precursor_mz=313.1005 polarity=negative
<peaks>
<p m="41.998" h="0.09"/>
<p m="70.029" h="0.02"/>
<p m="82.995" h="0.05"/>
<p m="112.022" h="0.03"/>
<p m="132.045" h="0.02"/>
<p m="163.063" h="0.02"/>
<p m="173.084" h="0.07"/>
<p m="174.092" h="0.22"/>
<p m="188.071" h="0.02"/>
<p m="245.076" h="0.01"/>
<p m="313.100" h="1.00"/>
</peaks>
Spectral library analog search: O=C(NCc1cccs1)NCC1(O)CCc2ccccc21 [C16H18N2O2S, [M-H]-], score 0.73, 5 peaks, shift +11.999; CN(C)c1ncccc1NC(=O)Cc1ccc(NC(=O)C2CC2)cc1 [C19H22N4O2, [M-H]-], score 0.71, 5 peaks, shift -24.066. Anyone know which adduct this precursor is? [M-H]-. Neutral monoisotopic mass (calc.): 314.1089. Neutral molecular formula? C17H18N2O2S. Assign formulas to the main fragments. 174.092 C11H12NO-; 173.084 C11H11NO-; 82.995 C4H3S-; 41.998 CNO-. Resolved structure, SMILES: O=C(Cc1ccc(NC(=O)C2CC2)cc1)NCc1cccs1. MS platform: Orbitrap ID-X. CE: stepped or merged NCE 20/45/60.
